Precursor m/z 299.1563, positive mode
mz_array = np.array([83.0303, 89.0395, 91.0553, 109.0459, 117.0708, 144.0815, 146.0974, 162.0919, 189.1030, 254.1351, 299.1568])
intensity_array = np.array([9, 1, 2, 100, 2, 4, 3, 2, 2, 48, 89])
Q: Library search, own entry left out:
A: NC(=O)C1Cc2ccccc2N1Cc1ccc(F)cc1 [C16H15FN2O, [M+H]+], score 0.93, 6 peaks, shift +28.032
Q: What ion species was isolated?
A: [M+H]+
Q: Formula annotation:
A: C18H19FN2O
Q: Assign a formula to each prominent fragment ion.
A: 254.1351 C17H17FN+; 109.0459 C7H6F+
Q: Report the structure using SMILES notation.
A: NC(=O)C1(c2ccccc2)CCN(Cc2ccccc2F)C1
Q: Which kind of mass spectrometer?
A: Bruker timsTOF Pro 2
Q: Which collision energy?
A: 20/40/60 eV combined
Q: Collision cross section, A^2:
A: 167.0
